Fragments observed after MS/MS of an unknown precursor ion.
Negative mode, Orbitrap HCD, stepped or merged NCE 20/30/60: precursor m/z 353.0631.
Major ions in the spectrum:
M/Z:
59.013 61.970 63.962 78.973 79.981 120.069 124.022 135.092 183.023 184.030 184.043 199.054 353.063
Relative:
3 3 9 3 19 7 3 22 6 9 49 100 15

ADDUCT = [M-H]-
FORMULA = C15H18N2O4S2
SMILES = CN(C)c1cccc(S(=O)(=O)NC(CC(=O)O)c2cccs2)c1
NAME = 3-[3-(dimethylamino)benzenesulfonamido]-3-(thiophen-2-yl)propanoic acid
